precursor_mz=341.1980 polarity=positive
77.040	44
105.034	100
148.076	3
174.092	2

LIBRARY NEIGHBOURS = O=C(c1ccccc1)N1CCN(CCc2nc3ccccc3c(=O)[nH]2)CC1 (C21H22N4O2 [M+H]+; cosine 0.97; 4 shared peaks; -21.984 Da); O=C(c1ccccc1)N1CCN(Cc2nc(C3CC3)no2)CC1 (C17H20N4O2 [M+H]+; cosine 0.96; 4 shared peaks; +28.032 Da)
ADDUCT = [M+H]+
CANDIDATE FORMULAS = C10H26FN8O2P (+2.0 ppm), C19H24N4O2 (+2.3 ppm), C24H24N2 (-9.5 ppm); 37 CHNOPSFCl formulas within 10 ppm
FORMULA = C19H24N4O2
FRAGMENTS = 105.034 C7H5O+; 77.040 C6H5+
DIAGNOSTIC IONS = 105.034 = benzoyl, 77.040 = phenyl
SMILES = O=C(c1ccccc1)N1CCN(Cc2nc(C3CCCC3)no2)CC1
INSTRUMENT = Bruker timsTOF Pro 2
COLLISION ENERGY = 60 eV
CCS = 190.6
